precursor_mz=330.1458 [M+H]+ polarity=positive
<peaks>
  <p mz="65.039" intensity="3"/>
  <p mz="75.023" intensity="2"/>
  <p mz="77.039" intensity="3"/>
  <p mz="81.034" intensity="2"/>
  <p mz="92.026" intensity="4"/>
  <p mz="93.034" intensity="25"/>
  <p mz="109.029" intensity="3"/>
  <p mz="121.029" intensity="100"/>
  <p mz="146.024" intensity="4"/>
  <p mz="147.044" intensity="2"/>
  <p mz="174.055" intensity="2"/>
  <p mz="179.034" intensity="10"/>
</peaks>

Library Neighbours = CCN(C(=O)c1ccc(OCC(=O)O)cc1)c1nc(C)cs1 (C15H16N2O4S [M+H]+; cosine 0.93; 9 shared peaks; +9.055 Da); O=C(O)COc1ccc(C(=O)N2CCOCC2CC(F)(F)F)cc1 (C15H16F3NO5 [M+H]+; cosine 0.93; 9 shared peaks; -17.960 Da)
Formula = C17H19N3O4
Diagnostic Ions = 77.039 = phenyl
Smiles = O=C(O)COc1ccc(C(=O)NC2CCCC2n2cccn2)cc1
Instrument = Bruker timsTOF Pro 2
Collision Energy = 60 eV
Ccs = 180.9
